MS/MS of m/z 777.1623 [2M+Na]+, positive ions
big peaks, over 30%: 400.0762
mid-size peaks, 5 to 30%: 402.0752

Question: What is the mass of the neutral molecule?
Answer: 377.0868
Question: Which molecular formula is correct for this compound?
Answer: C17H19N3O3S2
Question: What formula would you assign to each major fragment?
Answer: 400.0762 C17H19N3NaO3S2+
Question: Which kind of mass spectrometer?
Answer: Bruker timsTOF Pro 2
Question: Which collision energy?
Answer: 20 eV
Question: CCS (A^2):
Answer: 283.1
